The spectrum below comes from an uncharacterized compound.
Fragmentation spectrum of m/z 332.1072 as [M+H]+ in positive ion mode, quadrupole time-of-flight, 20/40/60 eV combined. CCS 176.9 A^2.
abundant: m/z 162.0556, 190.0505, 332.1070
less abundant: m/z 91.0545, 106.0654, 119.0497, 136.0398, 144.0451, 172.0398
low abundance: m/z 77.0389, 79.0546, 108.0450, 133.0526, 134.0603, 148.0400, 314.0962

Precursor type [M+H]+; M(neutral) = 332.1072 - 1.0073 = 331.0999 Da.
Note: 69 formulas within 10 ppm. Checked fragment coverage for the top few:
C9H17N9OS2 +0.5 ppm, 100%
C11H12F3N7O2 -1.6 ppm, 100%
C14H11F2N7O +1.8 ppm, 100%
C16H17N3O3S +2.6 ppm, 100%
Tie-break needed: C16H17N3O3S = C9H17N9OS2 on fragment coverage. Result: C16H17N3O3S (+2.6 ppm, RDBE 10).
Main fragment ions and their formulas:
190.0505 C10H8NO3+, loss of C6H10N2S
172.0398 C10H6NO2+, loss of C6H12N2OS
162.0556 C9H8NO2+, loss of C7H10N2OS
144.0451 C9H6NO+, loss of C7H12N2O2S
136.0398 C7H6NO2+, loss of C9H12N2OS
119.0497 C8H7O+, loss of C8H11N3O2S
106.0654 C7H8N+, loss of C9H10N2O3S
Possible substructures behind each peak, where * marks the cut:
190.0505 *C(=O)c1cccc2c1OC(C)C(=O)N2
162.0556 *c1cccc2c1OC(C)C(=O)N2
The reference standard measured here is N-(4-ethyl-5-methyl-1,3-thiazol-2-yl)-2-methyl-3-oxo-3,4-dihydro-2H-1,4-benzoxazine-8-carboxamide, C16H17N3O3S, CCc1nc(NC(=O)c2cccc3c2OC(C)C(=O)N3)sc1C.
